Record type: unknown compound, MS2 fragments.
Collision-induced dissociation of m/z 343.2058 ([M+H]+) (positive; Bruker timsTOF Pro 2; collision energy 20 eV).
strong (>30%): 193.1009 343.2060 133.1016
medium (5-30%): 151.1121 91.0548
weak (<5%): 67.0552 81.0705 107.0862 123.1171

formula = C17H30N2O3S
smiles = CC(C)NS(=O)(=O)C1CCN(C(=O)C2CC2C2CCCCC2)C1
